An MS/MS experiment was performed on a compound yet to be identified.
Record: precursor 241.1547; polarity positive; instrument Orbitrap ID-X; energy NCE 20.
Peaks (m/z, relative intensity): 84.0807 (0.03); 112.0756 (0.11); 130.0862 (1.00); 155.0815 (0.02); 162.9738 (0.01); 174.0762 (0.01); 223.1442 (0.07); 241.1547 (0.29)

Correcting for [M+H]+, the parent compound comes out at 241.1547 - 1.0073 = 240.1474 Da.
My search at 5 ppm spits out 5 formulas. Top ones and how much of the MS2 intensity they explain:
C12H20N2O3 +0.1 ppm, 98%
C10H22F2N2S +1.0 ppm, 2%
C7H21ClN6O +3.7 ppm, 0%
C6H21N6O2P +4.4 ppm, 84%
Formula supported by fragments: C12H20N2O3, +0.1 ppm, RDBE 4.
Can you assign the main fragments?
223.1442 C12H19N2O2+, loss of water (H2O)
130.0862 C6H12NO2+, loss of C6H9NO
112.0756 C6H10NO+, loss of C6H11NO2
Match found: C12H20N2O3 / O=C(O)C1CCCN(C(=O)NC2CCCC2)C1
